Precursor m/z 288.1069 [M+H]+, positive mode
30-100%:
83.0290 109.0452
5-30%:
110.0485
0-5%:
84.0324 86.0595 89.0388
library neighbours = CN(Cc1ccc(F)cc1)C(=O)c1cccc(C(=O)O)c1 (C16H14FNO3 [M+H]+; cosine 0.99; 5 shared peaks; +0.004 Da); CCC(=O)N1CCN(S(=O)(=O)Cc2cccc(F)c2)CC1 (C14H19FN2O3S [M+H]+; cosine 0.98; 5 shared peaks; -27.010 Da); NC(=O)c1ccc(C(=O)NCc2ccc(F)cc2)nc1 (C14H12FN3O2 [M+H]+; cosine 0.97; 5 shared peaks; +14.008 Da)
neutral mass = 287.0991
candidate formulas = C13H18FNO3S (+1.7 ppm), C9H18FNO8 (-7.0 ppm), C13H15F2NO4 (+9.4 ppm); 27 CHNOPSFCl formulas within 10 ppm
formula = C13H18FNO3S
groups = amide; sulfone; benzene ring; aryl fluoride
smiles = CCCNC(=O)C(C)S(=O)(=O)Cc1cccc(F)c1
name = 2-[(3-fluorophenyl)methanesulfonyl]-N-propylpropanamide
instrument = Bruker timsTOF Pro 2
collision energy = 60 eV
ccs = 159.3
